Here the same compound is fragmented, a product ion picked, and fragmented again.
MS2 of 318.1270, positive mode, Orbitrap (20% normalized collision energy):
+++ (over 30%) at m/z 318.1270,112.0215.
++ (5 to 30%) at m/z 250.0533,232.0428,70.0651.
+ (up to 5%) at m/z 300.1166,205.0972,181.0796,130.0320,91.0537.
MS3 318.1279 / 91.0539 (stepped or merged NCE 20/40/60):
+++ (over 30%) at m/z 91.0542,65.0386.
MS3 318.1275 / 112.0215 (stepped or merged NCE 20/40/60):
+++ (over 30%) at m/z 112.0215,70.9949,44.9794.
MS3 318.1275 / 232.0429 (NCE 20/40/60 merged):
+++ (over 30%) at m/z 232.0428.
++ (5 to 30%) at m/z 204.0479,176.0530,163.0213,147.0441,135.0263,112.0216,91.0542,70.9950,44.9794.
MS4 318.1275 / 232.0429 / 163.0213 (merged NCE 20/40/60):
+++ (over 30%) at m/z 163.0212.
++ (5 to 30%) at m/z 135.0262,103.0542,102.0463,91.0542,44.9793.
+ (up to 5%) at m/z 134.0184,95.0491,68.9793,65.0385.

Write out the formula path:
C16H20N3O2S+, minus C9H13N3O2S gives C7H7+
C16H20N3O2S+, minus C11H14N2O2 gives C5H6NS+
C16H20N3O2S+, minus C4H10N2 gives C12H10NO2S+
{"adduct": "[M+H]+", "formula": "C16H19N3O2S", "smiles": "Cc1nc(COc2cccc(C(=O)NC3CCNC3)c2)cs1"}
